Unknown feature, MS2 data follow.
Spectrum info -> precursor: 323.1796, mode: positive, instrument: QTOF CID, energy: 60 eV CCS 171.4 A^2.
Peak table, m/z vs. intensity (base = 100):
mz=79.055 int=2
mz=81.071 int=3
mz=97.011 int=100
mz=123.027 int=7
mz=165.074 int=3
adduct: [M+H]+
formula: C17H26N2O2S
smiles: C1(C(=O)N2CCCOC(CN)C2)(c2cccs2)CCCCC1
